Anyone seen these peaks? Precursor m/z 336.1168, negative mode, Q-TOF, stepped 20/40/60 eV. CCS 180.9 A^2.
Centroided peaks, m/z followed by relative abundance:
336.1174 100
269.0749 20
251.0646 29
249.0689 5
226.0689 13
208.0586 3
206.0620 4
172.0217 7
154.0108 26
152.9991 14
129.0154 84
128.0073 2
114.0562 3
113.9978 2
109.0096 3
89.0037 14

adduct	[M-H]-
formula	C16H17F2N3O3
smiles	CC(C)C(NC(=O)c1c(O)cc(F)cc1F)c1nc(C2CC2)no1
